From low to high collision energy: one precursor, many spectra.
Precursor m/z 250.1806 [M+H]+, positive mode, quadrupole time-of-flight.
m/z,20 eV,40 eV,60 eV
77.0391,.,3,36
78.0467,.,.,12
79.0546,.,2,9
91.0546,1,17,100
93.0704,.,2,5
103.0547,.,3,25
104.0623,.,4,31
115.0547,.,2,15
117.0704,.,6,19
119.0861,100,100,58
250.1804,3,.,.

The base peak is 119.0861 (C9H11+) when the collision energy is low and 91.0546 (C7H7+) when it is high.
{"fragments": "119.0861 C9H11+, 117.0704 C9H9+, 115.0547 C9H7+, 104.0623 C8H8+, 103.0547 C8H7+, 91.0546 C7H7+, 78.0467 C6H6+, 77.0391 C6H5+", "formula": "C15H23NO2", "smiles": "Cc1ccc(CNCC2(O)CCOCC2)c(C)c1"}
